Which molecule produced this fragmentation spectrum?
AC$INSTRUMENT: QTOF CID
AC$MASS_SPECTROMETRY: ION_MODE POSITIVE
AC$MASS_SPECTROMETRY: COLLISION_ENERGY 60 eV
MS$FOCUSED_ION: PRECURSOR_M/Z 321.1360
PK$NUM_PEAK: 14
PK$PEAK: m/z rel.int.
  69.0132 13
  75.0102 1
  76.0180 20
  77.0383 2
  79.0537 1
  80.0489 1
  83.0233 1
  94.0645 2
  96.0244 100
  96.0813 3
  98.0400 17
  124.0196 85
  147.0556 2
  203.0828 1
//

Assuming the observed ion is [M+H]+, M is 321.1360 - 1.0073 = 320.1287 Da.
Within 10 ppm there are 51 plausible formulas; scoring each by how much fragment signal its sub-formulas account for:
C15H17FN4O3 +0.8 ppm, 100%
C12H18F2N4O4 -2.8 ppm, 99%
C9H18FN8O2P +4.0 ppm, 100%
C13H14F2N8 -7.0 ppm, 100%
NOTE: C15H17FN4O3 and C13H14F2N8 tie on coverage -> reporting C15H17FN4O3 (+0.8 ppm, RDBE 9)
Major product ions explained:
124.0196 C6H3FNO+, loss of C9H15N3O2
98.0400 C5H5FN+, loss of C10H13N3O3
96.0244 C5H3FN+, loss of C10H15N3O3
76.0180 C5H2N+, loss of C10H16FN3O3
Fragmentation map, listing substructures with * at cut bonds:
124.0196 *C(=O)c1ccncc1F
98.0400 *c1ccncc1F
96.0244 *c1ccncc1F
76.0180 *c1ccncc1*
Thus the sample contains 1-(3-fluoropyridine-4-carbonyl)-3-[(3-methyl-1,2,4-oxadiazol-5-yl)methyl]piperidin-3-ol (C15H17FN4O3), drawn as Cc1noc(CC2(O)CCCN(C(=O)c3ccncc3F)C2)n1.
